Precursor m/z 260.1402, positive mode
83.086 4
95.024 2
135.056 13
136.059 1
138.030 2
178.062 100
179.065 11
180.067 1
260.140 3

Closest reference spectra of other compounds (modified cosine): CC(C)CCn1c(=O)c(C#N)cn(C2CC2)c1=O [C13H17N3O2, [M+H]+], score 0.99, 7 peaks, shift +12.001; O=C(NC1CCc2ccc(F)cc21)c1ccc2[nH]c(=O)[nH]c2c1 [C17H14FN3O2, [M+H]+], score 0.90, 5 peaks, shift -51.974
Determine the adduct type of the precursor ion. [M+H]+
Chemical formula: C14H17N3O2
Write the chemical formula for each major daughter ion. 178.062 C8H8N3O2+, 135.056 C7H7N2O+, 83.086 C6H11+
Compound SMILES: N#Cc1cn(C2CC2)c(=O)n(CC2CCCC2)c1=O
Which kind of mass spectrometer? Bruker timsTOF Pro 2
Energy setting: stepped 20/40/60 eV
Collision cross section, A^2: 162.1
